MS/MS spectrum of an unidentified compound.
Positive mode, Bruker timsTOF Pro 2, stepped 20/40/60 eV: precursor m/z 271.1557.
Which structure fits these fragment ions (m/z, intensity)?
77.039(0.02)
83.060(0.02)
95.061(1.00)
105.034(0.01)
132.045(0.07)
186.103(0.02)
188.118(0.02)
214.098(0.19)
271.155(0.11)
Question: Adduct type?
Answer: [M+H]+
Question: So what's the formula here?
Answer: C15H18N4O
Question: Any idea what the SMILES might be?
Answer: Cn1ccnc1CNc1ccccc1C(=O)NC1CC1
Question: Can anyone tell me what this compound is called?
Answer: N-cyclopropyl-2-{[(1-methyl-1H-imidazol-2-yl)methyl]amino}benzamide
